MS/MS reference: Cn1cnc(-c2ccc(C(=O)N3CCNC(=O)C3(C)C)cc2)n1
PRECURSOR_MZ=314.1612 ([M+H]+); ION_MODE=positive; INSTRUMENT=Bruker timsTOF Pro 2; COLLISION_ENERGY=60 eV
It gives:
77.039:3 90.034:13 103.055:5 104.050:8 115.042:12 116.038:2 117.045:20 129.045:6 131.061:19 143.048:8 157.063:2 158.072:100 186.068:31
